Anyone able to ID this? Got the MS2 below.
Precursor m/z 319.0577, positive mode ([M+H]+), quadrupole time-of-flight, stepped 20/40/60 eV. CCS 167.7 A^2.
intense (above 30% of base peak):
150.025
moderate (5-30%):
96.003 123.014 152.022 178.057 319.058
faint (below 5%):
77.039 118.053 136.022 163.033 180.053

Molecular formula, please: C15H14N2O2S2. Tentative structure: CCN(c1nc2ccccc2s1)S(=O)(=O)c1ccccc1.
